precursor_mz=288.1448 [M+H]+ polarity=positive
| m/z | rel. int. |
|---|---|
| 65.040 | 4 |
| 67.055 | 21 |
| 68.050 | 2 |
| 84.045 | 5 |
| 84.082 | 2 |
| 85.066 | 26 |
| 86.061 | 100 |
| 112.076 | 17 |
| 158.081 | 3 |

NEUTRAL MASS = 287.1369
FORMULA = C13H21NO6
GROUPS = carboxylic acid; amide; morpholine
SMILES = O(CC1CCCO1)C(C)C(=O)N1CCOCC1C(=O)O
NAME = 4-{2-[(oxolan-2-yl)methoxy]propanoyl}morpholine-3-carboxylic acid
INSTRUMENT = Bruker timsTOF Pro 2
COLLISION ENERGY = 60 eV
CCS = 163.0
